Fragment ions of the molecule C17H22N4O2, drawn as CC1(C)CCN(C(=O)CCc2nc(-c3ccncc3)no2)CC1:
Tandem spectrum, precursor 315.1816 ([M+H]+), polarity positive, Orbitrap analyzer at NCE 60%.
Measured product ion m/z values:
55.0542	3
79.0415	2
105.0446	28
114.1277	3
121.0395	100
174.0663	25
315.1821	2
